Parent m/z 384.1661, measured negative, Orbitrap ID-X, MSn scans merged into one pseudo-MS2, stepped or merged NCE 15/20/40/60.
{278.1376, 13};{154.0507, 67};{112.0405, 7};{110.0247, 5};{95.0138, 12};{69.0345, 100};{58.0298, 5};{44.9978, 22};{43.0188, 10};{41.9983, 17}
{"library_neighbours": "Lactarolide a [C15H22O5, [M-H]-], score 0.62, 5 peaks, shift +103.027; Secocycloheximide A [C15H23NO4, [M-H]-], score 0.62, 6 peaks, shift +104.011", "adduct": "[M+HCOO]-", "candidate_formulas": "C17H25NO6 (-0.9 ppm), C13H21F4N5O (-1.0 ppm), C16H20F3N5 (+2.4 ppm), C14H26FNO7 (-4.2 ppm), C10H22F5N5O2 (-4.3 ppm); 16 CHNOPSFCl formulas within 5 ppm", "formula": "C17H25NO6", "precursor_ion": "C18H26NO8-", "fragments": "154.0507 C7H8NO3-; 112.0405 C5H6NO2-; 95.0138 C5H3O2-; 69.0345 C4H5O-; 58.0298 C2H4NO-; 44.9978 CHO2-; 43.0188 C2H3O-; 41.9983 CNO-", "class": "Piperidines / Piperidinones", "np_class": "Alkaloids / Lysine alkaloids / Piperidine alkaloids", "smiles": "CC(=O)OC1(C)CC(C)C(=O)C(C(O)CC2CC(=O)NC(=O)C2)C1", "name": "Acetoxycycloheximide", "reported_from": "Streptomyces pulveraceus"}
